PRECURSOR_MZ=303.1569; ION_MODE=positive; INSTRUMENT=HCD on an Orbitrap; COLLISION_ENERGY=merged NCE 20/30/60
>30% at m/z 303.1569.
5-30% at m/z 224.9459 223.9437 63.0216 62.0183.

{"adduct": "[M+Na]+", "candidate_formulas": "C16H24O4 (+0.8 ppm), C7H18F2N10 (-2.6 ppm), C17H20N4 (-4.0 ppm); 8 CHNOPSFCl formulas within 5 ppm", "formula": "C16H24O4", "class": "Organoheterocyclic compounds / Naphthofurans", "smiles": "C12=C(C(=O)OC1OC)C(O)CC1C(C)(C)CCCC21C"}
